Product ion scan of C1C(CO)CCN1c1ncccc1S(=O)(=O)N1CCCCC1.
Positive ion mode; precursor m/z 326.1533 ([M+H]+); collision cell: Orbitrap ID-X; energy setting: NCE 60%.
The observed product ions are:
126.0248: 41% <C5H6N2S+>
137.0173: 48% <C6H5N2S+>
145.0763: 75% <C9H9N2+>
148.0222: 45%
150.0254: 48% <C7H6N2S+>
165.0246: 49%
165.0487: 61% <C8H9N2S+>
175.0334: 100% <C9H7N2S+>
